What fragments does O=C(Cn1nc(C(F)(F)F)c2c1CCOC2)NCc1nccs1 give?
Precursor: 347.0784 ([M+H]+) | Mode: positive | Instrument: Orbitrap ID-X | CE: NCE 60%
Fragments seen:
54.0337=9(C3H4N+)  86.0057=4(C3H4NS+)  98.0056=100(C4H4NS+)  113.0166=9(C4H5N2S+)  115.0322=3(C4H7N2S+)  116.0163=11  127.0334=3  148.0367=10  155.0271=6(C6H7N2OS+)  175.0478=50(C7H6F3N2+)  183.0364=9(C8H5F2N2O+)  185.0520=2(C8H7F2N2O+)  187.0477=2(C8H6F3N2+)  203.0427=8(C8H6F3N2O+)  205.0583=8(C8H8F3N2O+)  213.0472=10(C9H7F2N2O2+)
